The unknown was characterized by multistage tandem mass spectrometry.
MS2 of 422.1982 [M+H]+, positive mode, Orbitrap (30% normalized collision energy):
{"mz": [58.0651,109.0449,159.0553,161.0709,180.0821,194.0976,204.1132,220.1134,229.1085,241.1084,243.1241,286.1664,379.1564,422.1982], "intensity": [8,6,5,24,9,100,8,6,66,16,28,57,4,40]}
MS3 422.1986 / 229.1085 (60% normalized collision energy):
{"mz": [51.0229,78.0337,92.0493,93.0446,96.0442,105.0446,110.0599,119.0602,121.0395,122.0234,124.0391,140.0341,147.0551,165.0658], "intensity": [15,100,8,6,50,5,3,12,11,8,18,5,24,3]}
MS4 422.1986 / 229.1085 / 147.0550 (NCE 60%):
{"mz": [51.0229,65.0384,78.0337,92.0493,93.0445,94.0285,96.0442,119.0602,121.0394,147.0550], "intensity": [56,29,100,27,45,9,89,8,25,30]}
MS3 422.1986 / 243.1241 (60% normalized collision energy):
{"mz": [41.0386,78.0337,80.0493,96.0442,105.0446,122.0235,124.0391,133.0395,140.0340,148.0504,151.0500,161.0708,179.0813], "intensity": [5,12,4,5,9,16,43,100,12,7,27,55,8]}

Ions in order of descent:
C23H25FN5O2+, minus C11H12FNO gives C12H13N4O+
C23H25FN5O2+, minus C10H10FNO gives C13H15N4O+
formula	C23H24FN5O2
smiles	O=C(Cc1ccc(F)cc1)N1CCCN(c2ncccc2-c2nc(C3CC3)no2)CC1
name	1-{4-[3-(3-CYCLOPROPYL-1,2,4-OXADIAZOL-5-YL)PYRIDIN-2-YL]-1,4-DIAZEPAN-1-YL}-2-(4-FLUOROPHENYL)ETHAN-1-ONE
